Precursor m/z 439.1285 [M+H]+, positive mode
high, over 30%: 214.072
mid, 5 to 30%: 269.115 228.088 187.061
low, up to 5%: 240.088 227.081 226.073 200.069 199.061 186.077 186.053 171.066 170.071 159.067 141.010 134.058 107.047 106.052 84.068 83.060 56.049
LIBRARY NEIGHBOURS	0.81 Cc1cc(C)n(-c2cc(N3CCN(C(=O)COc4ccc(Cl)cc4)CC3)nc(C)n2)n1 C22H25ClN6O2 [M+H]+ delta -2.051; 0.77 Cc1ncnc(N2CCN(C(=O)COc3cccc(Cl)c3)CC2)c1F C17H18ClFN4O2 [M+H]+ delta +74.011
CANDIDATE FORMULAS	C21H19ClN6O3 (+1.2 ppm), C19H15F5N6O (-3.5 ppm), C16H19FN8O4S (-5.0 ppm); 140 CHNOPSFCl formulas within 5 ppm
FORMULA	C21H19ClN6O3
FRAGMENTS	228.088 C11H10N5O+, 214.072 C10H8N5O+, 187.061 C9H7N4O+
SMILES	O=C(COc1ccc(Cl)cc1)N1CCN(c2ccc3nnc(-c4ccco4)n3n2)CC1
INSTRUMENT	Orbitrap ID-X
COLLISION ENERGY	NCE 60
